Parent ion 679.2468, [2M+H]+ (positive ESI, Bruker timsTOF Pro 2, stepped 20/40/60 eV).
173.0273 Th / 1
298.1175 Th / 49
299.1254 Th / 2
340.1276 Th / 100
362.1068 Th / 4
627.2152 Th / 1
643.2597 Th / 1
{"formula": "C16H16F3N3O2"}
